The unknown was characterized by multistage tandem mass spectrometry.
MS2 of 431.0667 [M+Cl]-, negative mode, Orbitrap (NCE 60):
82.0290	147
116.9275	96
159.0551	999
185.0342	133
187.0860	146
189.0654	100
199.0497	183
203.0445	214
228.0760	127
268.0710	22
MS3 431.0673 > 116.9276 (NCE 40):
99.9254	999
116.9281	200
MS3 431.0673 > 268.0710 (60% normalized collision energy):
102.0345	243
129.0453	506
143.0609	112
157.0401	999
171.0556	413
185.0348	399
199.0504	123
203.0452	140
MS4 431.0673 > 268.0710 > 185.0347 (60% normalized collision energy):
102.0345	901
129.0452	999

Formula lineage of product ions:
C20H17Cl2N4O3- -(C6H7Cl2N)-> C14H10N3O3- -(C4H5NO)-> C10H5N2O2-
Which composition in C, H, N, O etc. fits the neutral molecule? C20H17ClN4O3. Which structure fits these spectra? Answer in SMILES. O=C(Cn1c(=O)cnc2cc(C(=O)NC3CC3)ccc21)Nc1ccc(Cl)cc1.
